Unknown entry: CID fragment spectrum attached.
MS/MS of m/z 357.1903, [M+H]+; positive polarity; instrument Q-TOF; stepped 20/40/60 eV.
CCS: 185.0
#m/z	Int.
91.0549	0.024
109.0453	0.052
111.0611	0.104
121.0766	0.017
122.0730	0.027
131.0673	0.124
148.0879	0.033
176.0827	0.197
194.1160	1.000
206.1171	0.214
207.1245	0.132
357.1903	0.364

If [M+H]+ is correct, the neutral compound is 357.1903 - 1.0073 = 356.1830 Da.
Accurate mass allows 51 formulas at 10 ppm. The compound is C17H23F3N4O (+1.8 ppm, 7 rings plus double bonds).
Fragment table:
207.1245 C10H15N4O+, loss of C7H9F3
194.1160 C9H15F3N+, loss of C8H9N3O
176.0827 C9H10N3O+, loss of C8H14F3N
131.0673 C7H9F2+, loss of C10H15FN4O
109.0453 C7H6F+, loss of C10H18F2N4O
Substructures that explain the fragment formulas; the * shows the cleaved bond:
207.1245 *N(C)Cc1cc(-c2cnn(C)c2C)no1
194.1160 *CN(C)C1CCCCC1C(F)(F)F
176.0827 *Cc1cc(-c2cnn(C)c2C)no1
Hence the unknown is Cc1c(-c2cc(CN(C)C3CCCCC3C(F)(F)F)on2)cnn1C, corresponding to C17H23F3N4O.
